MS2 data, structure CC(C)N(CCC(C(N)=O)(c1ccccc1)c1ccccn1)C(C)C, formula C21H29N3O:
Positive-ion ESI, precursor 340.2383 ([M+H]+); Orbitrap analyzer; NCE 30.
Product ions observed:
194.0964 66
195.1042 246
239.1177 999
